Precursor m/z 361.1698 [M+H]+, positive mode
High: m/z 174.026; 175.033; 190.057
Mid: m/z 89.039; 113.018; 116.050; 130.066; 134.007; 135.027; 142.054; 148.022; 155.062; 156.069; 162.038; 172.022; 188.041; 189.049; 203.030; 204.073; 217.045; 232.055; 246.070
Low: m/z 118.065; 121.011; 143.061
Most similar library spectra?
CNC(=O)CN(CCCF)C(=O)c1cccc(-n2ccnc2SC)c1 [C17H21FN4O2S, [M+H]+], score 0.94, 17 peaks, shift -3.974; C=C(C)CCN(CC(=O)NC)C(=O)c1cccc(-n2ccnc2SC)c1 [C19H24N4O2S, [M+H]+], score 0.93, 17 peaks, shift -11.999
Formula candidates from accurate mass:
C18H24N4O2S (+1.5 ppm), C12H24ClF3N6O (-7.5 ppm), C17H23F3N2O3 (-9.9 ppm); 74 CHNOPSFCl formulas within 10 ppm
Molecular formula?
C18H24N4O2S
Give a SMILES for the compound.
CNC(=O)CN(CC(C)C)C(=O)c1cccc(-n2ccnc2SC)c1
Instrument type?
Bruker timsTOF Pro 2
CE:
60 eV
CCS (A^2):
190.6
